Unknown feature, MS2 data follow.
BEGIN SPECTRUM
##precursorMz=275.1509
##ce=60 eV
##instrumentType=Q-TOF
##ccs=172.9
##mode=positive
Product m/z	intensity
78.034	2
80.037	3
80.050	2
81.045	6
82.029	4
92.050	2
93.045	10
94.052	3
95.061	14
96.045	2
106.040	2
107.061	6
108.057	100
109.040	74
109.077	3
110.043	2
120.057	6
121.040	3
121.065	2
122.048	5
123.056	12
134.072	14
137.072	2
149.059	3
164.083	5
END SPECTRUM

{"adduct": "[M+H]+", "formula": "C14H18N4O2", "smiles": "CCC1CC1NC(=O)c1oc(-c2cnn(C)c2)nc1C", "name": "N-[(1R,2R)-2-ethylcyclopropyl]-4-methyl-2-(1-methyl-1H-pyrazol-4-yl)-1,3-oxazole-5-carboxamide"}
